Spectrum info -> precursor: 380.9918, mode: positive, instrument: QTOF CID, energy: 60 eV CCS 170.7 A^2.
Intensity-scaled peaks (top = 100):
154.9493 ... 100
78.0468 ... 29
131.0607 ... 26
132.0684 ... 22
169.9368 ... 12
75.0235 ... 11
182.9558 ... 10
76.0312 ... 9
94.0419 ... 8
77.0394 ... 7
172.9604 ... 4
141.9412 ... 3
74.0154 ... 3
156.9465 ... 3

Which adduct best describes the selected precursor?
[M+H]+
Formula:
C15H13BrN2O3S
Main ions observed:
169.9368 C6H3BrO+; 154.9493 C6H4Br+; 132.0684 C8H8N2+; 131.0607 C8H7N2+; 78.0468 C6H6+; 77.0394 C6H5+; 76.0312 C6H4+; 75.0235 C6H3+
Structure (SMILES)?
COc1ccc(Br)cc1S(=O)(=O)n1c(C)nc2ccccc21
